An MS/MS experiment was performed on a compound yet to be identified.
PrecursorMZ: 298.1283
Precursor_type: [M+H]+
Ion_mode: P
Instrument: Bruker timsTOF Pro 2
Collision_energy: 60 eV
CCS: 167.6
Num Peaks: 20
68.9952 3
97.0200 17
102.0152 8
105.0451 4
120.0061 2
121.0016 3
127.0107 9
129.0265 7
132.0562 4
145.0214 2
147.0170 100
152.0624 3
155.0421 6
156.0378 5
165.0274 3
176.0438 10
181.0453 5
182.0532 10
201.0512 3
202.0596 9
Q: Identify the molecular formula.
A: C13H14F3N5
Q: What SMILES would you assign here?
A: c1cnc(N2CC(n3nc(C)cc3C)C2)nc1C(F)(F)F
